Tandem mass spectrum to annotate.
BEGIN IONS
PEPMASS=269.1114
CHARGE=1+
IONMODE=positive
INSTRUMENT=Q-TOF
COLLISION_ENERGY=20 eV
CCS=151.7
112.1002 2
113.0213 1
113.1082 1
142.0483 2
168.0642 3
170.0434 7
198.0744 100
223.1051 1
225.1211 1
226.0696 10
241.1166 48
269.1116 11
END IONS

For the [M+H]+ case the neutral comes to 269.1114 - 1.0073 = 268.1041 Da.
Taking C10H15F3N2O3 from the 22 candidates at 10 ppm (+2.4 ppm error, RDBE 3).
So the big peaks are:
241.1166 C9H16F3N2O2+, loss of carbon monoxide (CO)
226.0696 C8H11F3NO3+, loss of C2H5N
198.0744 C7H11F3NO2+, loss of C3H5NO
170.0434 C5H7F3NO2+, loss of C5H9NO
Fragments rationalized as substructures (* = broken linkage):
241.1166 *NCCCN(C(=O)COCC(F)(F)F)C(*)C
226.0696 *CN(C(=O)COCC(F)(F)F)C(C)C(*)=O
170.0434 *CN(*)C(=O)COCC(F)(F)F
These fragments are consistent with 3-methyl-4-[2-(2,2,2-trifluoroethoxy)acetyl]-1,4-diazepan-2-one, C10H15F3N2O3 (CC1C(=O)NCCCN1C(=O)COCC(F)(F)F).
